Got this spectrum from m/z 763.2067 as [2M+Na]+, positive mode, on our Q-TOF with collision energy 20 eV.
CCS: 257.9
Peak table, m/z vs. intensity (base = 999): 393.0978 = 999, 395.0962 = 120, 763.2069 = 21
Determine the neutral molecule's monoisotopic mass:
370.1084
So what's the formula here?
C20H19ClN2O3
